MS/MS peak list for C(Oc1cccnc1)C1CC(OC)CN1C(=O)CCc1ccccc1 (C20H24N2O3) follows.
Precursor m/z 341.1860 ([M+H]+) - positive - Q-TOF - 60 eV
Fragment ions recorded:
s, 30-100% | 105.0705, 91.0551, 82.0659
m, 5-30% | 246.1492, 114.0914, 103.0543
w, 0-5% | 84.0451, 79.0549
